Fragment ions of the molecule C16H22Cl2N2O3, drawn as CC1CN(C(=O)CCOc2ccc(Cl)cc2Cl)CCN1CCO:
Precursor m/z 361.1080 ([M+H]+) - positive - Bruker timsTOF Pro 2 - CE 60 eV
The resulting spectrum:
70.065,348 = C4H8N+; 88.076,907 = C4H10NO+; 98.060,386 = C5H8NO+; 111.000,908 = C6H4Cl+; 124.076,999 = C7H10NO+; 126.092,355 = C7H12NO+; 138.092,283 = C8H12NO+; 144.961,544 = C6H3Cl2+; 146.977,362 = C6H5Cl2+; 174.971,633 = C7H5Cl2O+
